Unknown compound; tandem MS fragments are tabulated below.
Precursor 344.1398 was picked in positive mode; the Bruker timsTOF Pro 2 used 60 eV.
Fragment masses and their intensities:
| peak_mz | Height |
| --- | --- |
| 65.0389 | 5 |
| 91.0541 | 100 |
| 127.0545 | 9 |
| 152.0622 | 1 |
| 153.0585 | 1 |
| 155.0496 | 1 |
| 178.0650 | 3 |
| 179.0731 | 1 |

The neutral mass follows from [M+H]+ as 344.1398 - 1.0073 = 343.1325 Da.
Taking C21H17N3O2 from the 59 candidates at 10 ppm (+1.3 ppm error, RDBE 15).
Major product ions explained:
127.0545 C10H7+, loss of C11H11N3O2
91.0541 C7H7+, loss of C14H11N3O2; benzyl/tropylium
Assign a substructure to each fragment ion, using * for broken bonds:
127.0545 *c1cccc2ccccc12
91.0541 *Cc1ccccc1
ID: O=C(Cc1noc(-c2cccc3ccccc23)n1)NCc1ccccc1  FORMULA: C21H17N3O2
